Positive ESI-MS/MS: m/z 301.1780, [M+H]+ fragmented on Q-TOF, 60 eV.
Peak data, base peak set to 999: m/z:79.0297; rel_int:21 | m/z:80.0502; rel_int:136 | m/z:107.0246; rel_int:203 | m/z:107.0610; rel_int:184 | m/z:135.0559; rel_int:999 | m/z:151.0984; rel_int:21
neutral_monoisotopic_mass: 300.1699. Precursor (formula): C15H21N6O+. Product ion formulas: 135.0559 C7H7N2O+, 107.0610 C6H7N2+, 107.0246 C5H3N2O+. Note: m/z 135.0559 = C7H7N2O+. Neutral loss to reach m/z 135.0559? C8H14N4. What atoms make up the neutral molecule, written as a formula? C15H20N6O. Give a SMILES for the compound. CN(Cc1ccnc(N(C)C)n1)C(=O)c1cn2c(n1)CCC2.
